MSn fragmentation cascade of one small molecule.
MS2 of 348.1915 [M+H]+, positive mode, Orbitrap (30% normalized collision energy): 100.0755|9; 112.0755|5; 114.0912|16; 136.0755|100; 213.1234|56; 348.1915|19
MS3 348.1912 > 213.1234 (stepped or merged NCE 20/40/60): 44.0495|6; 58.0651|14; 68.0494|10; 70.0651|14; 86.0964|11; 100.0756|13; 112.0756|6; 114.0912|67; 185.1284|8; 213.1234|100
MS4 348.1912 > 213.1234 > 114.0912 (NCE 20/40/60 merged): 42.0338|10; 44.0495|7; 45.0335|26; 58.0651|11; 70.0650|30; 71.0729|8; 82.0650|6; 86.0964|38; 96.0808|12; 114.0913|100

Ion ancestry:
C18H26N3O4+ -(C8H9NO)-> C10H17N2O3+ -(C4H5NO2)-> C6H12NO+
Formula	C18H25N3O4
Smiles	COc1ccccc1N1CC(C(=O)NCC2CN(C)CCO2)CC1=O
